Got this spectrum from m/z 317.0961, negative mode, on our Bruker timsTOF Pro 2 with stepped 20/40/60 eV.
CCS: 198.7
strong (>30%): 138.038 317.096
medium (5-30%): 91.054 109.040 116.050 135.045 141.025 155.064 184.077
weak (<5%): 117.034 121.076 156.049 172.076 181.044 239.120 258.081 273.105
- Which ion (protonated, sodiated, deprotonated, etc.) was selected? [M-H]-
- Which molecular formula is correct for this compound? C16H18N2O3S
- Can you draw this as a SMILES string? CCc1nc(C(C)NC(=O)Cc2ccc(C(=O)O)cc2)cs1
